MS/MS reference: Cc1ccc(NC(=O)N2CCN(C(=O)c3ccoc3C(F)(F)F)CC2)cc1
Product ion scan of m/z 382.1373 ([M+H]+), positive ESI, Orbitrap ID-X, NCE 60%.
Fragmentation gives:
s over 30% at m/z 163.0002 [C6H2F3O2+].
m 5 to 30% at m/z 135.0052 [C5H2F3O+]	145.0096 [C6H3F2O2+].
w up to 5% at m/z 70.0649 [C4H8N+]	84.0679 [C4H8N2+]	106.0650 [C7H8N+]	120.0079 [C6H2NO2+]	136.0393 [C7H6NO2+]	140.0142 [C6H3FNO2+]	162.0551 [C9H8NO2+].
